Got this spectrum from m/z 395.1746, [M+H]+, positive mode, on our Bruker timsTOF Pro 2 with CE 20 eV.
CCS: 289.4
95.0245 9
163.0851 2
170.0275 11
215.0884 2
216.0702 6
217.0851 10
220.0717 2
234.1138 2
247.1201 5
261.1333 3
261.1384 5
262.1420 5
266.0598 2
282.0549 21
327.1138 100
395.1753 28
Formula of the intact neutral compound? C18H26N4O4S. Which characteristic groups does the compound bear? amide; sulfone; pyrazole. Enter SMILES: CN(C)C(=O)C1CCS(=O)(=O)C12CN(C(=O)c1ccnn1C1CCCC1)C2.
